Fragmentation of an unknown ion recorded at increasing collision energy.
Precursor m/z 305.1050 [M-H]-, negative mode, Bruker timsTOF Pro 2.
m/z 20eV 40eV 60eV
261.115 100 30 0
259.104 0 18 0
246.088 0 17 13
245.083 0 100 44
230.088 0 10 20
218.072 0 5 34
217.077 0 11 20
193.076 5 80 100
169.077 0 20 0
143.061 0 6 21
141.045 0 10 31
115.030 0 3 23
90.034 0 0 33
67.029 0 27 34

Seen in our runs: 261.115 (C16H13N4-) tops the low-energy scan, 193.076 (C13H9N2-) tops the high-energy scan.
What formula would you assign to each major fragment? 261.115 C16H13N4-, 245.083 C15H9N4-, 193.076 C13H9N2-, 90.034 C6H4N-, 67.029 C3H3N2-. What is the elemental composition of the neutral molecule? C17H14N4O2. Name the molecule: 4-[2-(1-methyl-1H-pyrazol-5-yl)ethenyl]-2-phenylpyrimidine-5-carboxylic acid. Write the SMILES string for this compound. Cn1nccc1C=Cc1nc(-c2ccccc2)ncc1C(=O)O.
